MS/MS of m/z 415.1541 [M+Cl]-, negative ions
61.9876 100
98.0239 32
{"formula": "C21H24N4O3", "rdbe": "12", "smiles": "O=C(CCNC(=O)C1CC(=O)N(Cc2ccccc2)C1)NCc1cccnc1", "instrument": "Orbitrap ID-X", "collision_energy": "60% (normalized)"}
